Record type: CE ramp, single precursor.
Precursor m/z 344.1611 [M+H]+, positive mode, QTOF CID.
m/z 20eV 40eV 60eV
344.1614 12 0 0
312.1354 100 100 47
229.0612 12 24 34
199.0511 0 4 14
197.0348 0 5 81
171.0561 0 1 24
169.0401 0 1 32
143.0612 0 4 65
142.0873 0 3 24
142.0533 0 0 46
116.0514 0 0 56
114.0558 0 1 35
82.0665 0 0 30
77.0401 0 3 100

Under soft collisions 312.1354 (C17H18N3O3+) leads; under hard collisions 77.0401 (C6H5+) leads.
{"fragments": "312.1354 C17H18N3O3+, 229.0612 C12H9N2O3+, 199.0511 C11H7N2O2+, 197.0348 C11H5N2O2+, 171.0561 C10H7N2O+, 169.0401 C10H5N2O+, 143.0612 C9H7N2+, 142.0873 C7H12NO2+", "formula": "C18H21N3O4", "smiles": "COC(=O)c1cc(C(=O)N2CCC(OC)CC2)n(-c2ccccc2)n1"}
